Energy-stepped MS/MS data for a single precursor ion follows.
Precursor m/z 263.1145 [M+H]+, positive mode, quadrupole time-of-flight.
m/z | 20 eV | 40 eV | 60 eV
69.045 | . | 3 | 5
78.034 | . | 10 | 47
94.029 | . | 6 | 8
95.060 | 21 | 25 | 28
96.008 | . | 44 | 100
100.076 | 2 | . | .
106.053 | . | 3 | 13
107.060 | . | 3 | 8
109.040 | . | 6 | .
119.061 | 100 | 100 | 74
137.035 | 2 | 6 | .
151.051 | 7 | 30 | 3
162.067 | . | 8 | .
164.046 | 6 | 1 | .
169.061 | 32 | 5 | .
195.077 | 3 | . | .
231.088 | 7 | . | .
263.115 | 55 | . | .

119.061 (C7H7N2+) is most intense at low collision energy but is overtaken by 96.008 (C4H2NO2+) at high collision energy.
- Key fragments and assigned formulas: 169.061 C7H9N2O3+, 151.051 C7H7N2O2+, 119.061 C7H7N2+, 106.053 C6H6N2+, 96.008 C4H2NO2+, 95.060 C5H7N2+, 78.034 C5H4N+
- Formula: C12H14N4O3
- Candidate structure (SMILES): COC1CC(c2ncc[nH]2)N(C(=O)c2ccon2)C1
